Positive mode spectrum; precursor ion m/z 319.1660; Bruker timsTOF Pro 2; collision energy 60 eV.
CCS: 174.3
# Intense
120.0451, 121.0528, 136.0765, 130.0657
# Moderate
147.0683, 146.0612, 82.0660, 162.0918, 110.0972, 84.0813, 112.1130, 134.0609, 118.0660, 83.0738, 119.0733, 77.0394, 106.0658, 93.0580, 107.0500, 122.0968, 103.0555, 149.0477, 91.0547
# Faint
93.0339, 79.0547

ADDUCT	[M+H]+
NEUTRAL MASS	318.1580
CANDIDATE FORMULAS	C12H25F3N2O2S (-0.5 ppm), C17H22N2O4 (+2.4 ppm), C14H26ClF3O2 (+4.3 ppm); 33 CHNOPSFCl formulas within 10 ppm
FORMULA	C17H22N2O4
FRAGMENTS	136.0765 C8H10NO+, 121.0528 C7H7NO+, 120.0451 C7H6NO+
SMILES	COc1ccccc1N1CCC(N2CCCCC2C(=O)O)C1=O
